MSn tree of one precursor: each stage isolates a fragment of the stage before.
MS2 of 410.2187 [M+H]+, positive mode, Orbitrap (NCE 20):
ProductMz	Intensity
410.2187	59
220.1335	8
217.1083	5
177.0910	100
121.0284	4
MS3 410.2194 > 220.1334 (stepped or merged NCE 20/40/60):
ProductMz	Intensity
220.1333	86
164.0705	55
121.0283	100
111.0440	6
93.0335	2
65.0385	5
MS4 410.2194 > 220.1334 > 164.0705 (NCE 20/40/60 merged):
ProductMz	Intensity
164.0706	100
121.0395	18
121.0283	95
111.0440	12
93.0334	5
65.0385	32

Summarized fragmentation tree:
C22H28N5O3+ -(C9H10N4O)-> C13H18NO2+ -(C4H8)-> C9H10NO2+
FORMULA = C22H27N5O3
SMILES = CCCCOc1ccc(C(=O)NCCn2nc(-n3nc(C)cc3C)ccc2=O)cc1
